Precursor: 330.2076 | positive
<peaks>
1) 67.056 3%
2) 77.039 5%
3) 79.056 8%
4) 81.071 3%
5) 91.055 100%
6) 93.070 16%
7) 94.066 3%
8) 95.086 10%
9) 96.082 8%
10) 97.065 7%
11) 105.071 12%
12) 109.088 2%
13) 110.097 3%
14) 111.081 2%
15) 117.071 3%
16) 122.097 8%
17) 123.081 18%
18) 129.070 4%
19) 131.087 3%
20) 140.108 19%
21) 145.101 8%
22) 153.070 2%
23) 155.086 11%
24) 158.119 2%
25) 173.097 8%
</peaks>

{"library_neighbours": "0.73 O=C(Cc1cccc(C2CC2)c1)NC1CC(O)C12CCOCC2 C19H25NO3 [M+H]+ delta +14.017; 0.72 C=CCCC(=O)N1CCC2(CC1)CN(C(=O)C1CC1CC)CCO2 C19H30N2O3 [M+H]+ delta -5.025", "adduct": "[M+H]+", "formula": "C20H27NO3", "precursor_ion": "C20H28NO3+", "fragments": "155.086 C12H11+; 145.101 C11H13+; 140.108 C8H14NO+; 123.081 C8H11O+; 105.071 C8H9+; 95.086 C7H11+; 93.070 C7H9+; 91.055 C7H7+", "diagnostic_ions": "91.055 = benzyl/tropylium", "smiles": "O=C(CC1CC(c2ccccc2)C1)NC1CC(O)C12CCOCC2", "instrument": "Bruker timsTOF Pro 2", "collision_energy": "40 eV", "ccs": "180.9"}
